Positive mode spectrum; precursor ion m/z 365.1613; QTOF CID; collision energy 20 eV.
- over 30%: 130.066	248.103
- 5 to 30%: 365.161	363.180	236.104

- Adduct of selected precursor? [M+H]+
- Candidate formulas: C20H20N4O3 (+1.3 ppm), C17H21FN4O4 (-1.8 ppm), C8H20F4N10S (+3.0 ppm), C14H24F4O6 (+8.6 ppm); 85 CHNOPSFCl formulas within 10 ppm
- Give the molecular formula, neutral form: C20H20N4O3
- Tentative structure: CCN(Cc1ccc2[nH]ccc2c1)C(=O)Nc1ccc2c(c1)NC(=O)CO2
- Proposed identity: 3-ethyl-3-[(1H-indol-5-yl)methyl]-1-(3-oxo-3,4-dihydro-2H-1,4-benzoxazin-6-yl)urea
